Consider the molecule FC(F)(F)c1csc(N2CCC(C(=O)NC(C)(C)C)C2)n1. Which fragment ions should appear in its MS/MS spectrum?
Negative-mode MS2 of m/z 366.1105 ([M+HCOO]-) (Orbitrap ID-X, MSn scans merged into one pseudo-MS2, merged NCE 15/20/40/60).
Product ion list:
m/e         norm. int.  annotation
===================================
366.1089    2
320.1045    15          C13H17F3N3OS-
166.9896    4           C4H2F3N2S-
165.9817    7           C4HF3N2S-
140.1081    30          C8H14NO-
67.0189     3           C4H3O-
44.9976     100
